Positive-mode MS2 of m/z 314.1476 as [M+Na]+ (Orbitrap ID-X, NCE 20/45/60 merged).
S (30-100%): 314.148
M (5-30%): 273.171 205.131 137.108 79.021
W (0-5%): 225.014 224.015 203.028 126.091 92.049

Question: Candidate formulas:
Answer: C15H21N3O3 (+0.3 ppm), C13H23F2N3S (+1.0 ppm), C8H21N9OS (-2.1 ppm), C12H22FN3O4 (-3.6 ppm), C9H22N7O2P (+3.8 ppm); 7 CHNOPSFCl formulas within 5 ppm
Question: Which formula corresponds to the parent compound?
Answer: C15H21N3O3
Question: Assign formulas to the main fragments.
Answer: 205.131 C10H18N2NaO+, 137.108 C8H13N2+
Question: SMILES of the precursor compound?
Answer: o1ccc(CC(=O)N2CCCC2CN(C(C)=O)C2CC2)n1
